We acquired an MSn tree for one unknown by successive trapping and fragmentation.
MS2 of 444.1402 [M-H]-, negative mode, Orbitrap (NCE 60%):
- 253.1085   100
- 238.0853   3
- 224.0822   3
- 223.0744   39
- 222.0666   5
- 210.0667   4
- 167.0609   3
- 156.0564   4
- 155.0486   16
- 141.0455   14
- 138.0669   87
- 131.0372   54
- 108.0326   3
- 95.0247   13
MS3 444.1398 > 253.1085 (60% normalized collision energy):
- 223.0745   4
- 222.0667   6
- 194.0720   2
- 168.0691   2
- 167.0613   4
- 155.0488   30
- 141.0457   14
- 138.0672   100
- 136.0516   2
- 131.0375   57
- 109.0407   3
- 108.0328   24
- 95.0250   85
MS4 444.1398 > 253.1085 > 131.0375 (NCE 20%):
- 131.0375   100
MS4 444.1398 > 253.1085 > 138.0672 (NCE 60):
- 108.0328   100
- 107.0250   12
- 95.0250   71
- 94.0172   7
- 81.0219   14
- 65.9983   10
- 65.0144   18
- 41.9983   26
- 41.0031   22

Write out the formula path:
C20H17F3N7O2- -(C6H4F3N3O)-> C14H13N4O- -(C6H8N3)-> C8H5NO-
C20H17F3N7O2- -(C6H4F3N3O)-> C14H13N4O- -(C8H5N)-> C6H8N3O-
Question: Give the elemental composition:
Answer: C20H18F3N7O2
Question: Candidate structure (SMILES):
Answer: CNCc1cc(Oc2ccc3c(ccn3C(=O)Nc3cc(C(F)(F)F)n(C)n3)c2)ncn1
Question: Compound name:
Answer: Acrizanib
